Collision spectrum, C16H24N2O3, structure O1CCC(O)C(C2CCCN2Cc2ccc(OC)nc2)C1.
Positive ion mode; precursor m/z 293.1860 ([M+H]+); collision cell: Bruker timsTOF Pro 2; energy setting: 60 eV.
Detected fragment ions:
+++, >30%: 122.0603; 94.0655
++, 5-30%: 93.0573; 78.0341; 67.0545; 92.0495; 65.0386; 77.0384
+, <5%: 79.0186; 95.0490; 81.0331
Collision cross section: 167.5
